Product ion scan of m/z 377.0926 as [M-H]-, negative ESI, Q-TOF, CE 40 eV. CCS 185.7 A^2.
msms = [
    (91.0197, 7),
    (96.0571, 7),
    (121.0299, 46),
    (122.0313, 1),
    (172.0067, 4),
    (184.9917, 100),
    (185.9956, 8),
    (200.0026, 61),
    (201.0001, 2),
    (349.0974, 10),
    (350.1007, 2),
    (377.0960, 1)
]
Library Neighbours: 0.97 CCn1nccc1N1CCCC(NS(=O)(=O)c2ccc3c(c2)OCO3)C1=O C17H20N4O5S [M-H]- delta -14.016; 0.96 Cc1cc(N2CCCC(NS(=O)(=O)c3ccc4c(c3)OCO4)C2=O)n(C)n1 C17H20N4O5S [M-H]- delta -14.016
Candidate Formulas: C16H18N4O5S (+0.2 ppm), C15H19N6O2PS (-7.7 ppm), C16H25Cl2N2O2P (-8.4 ppm), C17H16F2N4O2S (+9.7 ppm); 155 CHNOPSFCl formulas within 10 ppm
Formula: C16H18N4O5S
Name: N-[1-(1-methyl-1H-pyrazol-5-yl)-2-oxopiperidin-3-yl]-1,3-dioxaindane-5-sulfonamide
Smiles: Cn1nccc1N1CCCC(NS(=O)(=O)c2ccc3c(c2)OCO3)C1=O
